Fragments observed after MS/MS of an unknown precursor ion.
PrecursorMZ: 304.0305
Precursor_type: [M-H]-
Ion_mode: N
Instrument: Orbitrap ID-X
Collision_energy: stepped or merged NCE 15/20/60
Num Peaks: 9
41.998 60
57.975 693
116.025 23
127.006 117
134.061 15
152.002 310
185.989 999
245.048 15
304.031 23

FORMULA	C14H12ClN3OS
SMILES	O=C(Cc1ccccc1)NC(=S)Nc1ccc(Cl)cn1
